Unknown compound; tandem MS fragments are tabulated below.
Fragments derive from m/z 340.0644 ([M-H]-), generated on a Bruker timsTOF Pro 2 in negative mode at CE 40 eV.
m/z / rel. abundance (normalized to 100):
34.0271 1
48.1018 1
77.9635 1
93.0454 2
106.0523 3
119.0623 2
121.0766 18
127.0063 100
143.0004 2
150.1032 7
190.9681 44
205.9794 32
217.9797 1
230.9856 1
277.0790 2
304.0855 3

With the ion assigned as [M-H]-, the free molecule has mass 340.0644 + 1.0073 = 341.0717.
formula_candidates=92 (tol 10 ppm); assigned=C13H16ClN5O2S; error=+1.0 ppm; rdbe=8
Which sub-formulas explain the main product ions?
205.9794 C5H5ClN3O2S-, loss of C8H10N2
190.9681 C5H4ClN2O2S-, loss of C8H11N3
150.1032 C8H12N3-, loss of C5H3ClN2O2S
127.0063 C5H4ClN2-, loss of C8H11N3O2S
121.0766 C7H9N2-, loss of C6H6ClN3O2S
Explained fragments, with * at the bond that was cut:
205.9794 *N(*)S(=O)(=O)c1cc(Cl)cnc1N
190.9681 *S(=O)(=O)c1cc(Cl)cnc1N
150.1032 *N1CCC(c2ncc[nH]2)CC1
127.0063 *c1cc(Cl)cnc1N
Correct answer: Nc1ncc(Cl)cc1S(=O)(=O)N1CCC(c2ncc[nH]2)CC1 with formula C13H16ClN5O2S
